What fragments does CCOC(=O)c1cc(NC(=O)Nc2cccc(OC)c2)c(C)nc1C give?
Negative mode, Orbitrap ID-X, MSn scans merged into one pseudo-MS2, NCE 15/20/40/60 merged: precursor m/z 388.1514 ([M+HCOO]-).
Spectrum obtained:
[43.019,2%]
[78.035,4%]
[107.037,16%]
[119.061,7%]
[120.069,80%]
[121.077,2%]
[122.048,7%]
[122.061,25%]
[135.056,5%]
[164.059,60%]
[165.067,3%]
[193.098,100%]
[219.077,3%]
[342.145,53%]
